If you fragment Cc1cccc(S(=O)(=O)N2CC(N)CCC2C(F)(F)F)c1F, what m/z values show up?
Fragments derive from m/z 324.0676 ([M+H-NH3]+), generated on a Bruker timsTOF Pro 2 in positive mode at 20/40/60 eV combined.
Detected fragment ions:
peak 83.0290 I=30.8; peak 89.0386 I=3.3; peak 109.0451 I=100.0; peak 125.0399 I=15.5; peak 150.0531 I=4.0; peak 173.0071 I=69.6; peak 175.0037 I=3.5; peak 324.0679 I=8.4
CCS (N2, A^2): 152.6
